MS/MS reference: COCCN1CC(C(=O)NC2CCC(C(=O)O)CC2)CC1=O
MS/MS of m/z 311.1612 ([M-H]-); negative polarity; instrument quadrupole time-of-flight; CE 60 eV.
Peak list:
strong (>30%): 98.0253 152.1077
medium (5-30%): 108.0446 124.0774 142.0882 180.1003 180.1043
Ion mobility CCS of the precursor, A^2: 174.2
